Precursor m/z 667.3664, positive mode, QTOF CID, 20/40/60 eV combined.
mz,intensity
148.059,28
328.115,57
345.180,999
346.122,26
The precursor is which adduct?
[2M+Na]+
Anyone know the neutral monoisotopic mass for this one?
322.1893
Anyone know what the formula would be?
C17H26N2O4
SMILES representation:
COC(=O)C1CC(C2CCCCC2)CN1C(=O)C1CCC(=O)N1
